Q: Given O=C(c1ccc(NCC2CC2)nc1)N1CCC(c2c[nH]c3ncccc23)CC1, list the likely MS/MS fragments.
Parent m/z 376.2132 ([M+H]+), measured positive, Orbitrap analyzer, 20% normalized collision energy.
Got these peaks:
{121.0395, 33} / {175.0865, 56} / {322.1658, 23} / {376.2125, 100}
